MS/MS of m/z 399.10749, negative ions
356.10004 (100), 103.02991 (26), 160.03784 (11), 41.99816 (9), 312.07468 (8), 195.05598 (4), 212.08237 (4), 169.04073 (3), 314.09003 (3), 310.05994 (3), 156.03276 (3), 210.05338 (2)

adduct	[M-H]-
neutral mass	400.1147
candidate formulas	C20H15F3N4O2 (+0.1 ppm), C17H24F4O2S2 (-1.5 ppm), C19H19F3O6 (+3.5 ppm); 94 CHNOPSFCl formulas within 5 ppm
formula	C20H15F3N4O2
precursor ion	C20H14F3N4O2-
diagnostic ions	41.99816 = cyanate
class	Benzenoids > Benzene and substituted derivatives > Trifluoromethylbenzenes
smiles	C1(c2ccc(C#N)nc2)NC(=O)N(c2cccc(C(F)(F)F)c2)C(C)=C1C(C)=O
instrument	Orbitrap ID-X
collision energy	merged NCE 15/20/60
